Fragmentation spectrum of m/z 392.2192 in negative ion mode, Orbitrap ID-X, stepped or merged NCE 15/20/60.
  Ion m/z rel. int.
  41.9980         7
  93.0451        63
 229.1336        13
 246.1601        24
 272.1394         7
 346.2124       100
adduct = [M+HCOO]-
neutral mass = 347.2209
candidate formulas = C19H29N3O3 (+0.3 ppm), C14H30ClN7O (+2.8 ppm), C16H30FN3O4 (-3.0 ppm), C12H26FN9O2 (+4.7 ppm), C18H34ClNO3 (-5.0 ppm); 11 CHNOPSFCl formulas within 5 ppm
formula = C19H29N3O3
precursor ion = C20H30N3O5-
fragments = 346.2124 C19H28N3O3-; 272.1394 C15H18N3O2-; 246.1601 C14H20N3O-; 229.1336 C14H17N2O-; 41.9980 CNO-
diagnostic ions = 41.9980 = cyanate
smiles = CC(NC(=O)OC(C)(C)C)C1CCC(C(=O)Nc2ccncc2)CC1
